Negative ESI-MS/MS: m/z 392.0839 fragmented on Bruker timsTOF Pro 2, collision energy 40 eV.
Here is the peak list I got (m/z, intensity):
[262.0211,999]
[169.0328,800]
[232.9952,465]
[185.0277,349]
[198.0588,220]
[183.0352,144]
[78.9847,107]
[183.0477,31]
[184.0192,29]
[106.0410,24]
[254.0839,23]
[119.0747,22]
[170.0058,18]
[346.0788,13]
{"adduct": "[M+HCOO]-", "formula": "C14H21NO5S2", "rdbe": "5", "smiles": "Cc1ccc(S(C)(=O)=O)cc1S(=O)(=O)N(C)CC1(O)CCC1", "name": "N-[(1-hydroxycyclobutyl)methyl]-5-methanesulfonyl-N,2-dimethylbenzene-1-sulfonamide"}
